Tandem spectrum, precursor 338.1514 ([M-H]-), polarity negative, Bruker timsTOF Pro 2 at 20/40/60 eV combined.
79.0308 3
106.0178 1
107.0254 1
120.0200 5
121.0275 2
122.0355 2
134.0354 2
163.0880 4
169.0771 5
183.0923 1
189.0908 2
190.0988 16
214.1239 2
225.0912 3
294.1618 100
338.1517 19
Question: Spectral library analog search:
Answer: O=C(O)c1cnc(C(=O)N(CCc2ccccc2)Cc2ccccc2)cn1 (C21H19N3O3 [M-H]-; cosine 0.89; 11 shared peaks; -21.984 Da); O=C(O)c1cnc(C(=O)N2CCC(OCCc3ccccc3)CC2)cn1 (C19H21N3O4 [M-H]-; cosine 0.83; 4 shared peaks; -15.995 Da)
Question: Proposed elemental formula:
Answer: C19H21N3O3
Question: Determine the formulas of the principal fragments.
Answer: 294.1618 C18H20N3O-; 190.0988 C10H12N3O-; 120.0200 C5H2N3O-
Question: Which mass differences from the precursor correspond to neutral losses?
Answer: CO2 (carbon dioxide) to 294.1618
Question: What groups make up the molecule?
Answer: carboxylic acid; amide; benzene ring
Question: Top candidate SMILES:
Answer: O=C(O)c1cnc(C(=O)N(CCc2ccccc2)C2CCCC2)cn1
Question: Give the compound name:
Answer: 5-[cyclopentyl(2-phenylethyl)carbamoyl]pyrazine-2-carboxylic acid
